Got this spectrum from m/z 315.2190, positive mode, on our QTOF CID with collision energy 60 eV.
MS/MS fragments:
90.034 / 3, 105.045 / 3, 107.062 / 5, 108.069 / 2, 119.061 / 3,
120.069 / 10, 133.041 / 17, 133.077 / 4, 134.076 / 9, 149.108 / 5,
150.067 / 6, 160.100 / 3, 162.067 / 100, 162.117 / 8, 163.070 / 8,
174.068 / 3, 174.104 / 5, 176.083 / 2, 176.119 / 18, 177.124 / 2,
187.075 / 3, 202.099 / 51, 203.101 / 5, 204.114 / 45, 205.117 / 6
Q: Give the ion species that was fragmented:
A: [M+H]+
Q: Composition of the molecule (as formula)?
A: C18H26N4O
Q: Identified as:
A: 3-(dicyclopropylmethyl)-1-{[2-(pyrrolidin-1-yl)pyridin-4-yl]methyl}urea
Q: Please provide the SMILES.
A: O=C(NCc1ccnc(N2CCCC2)c1)NC(C1CC1)C1CC1
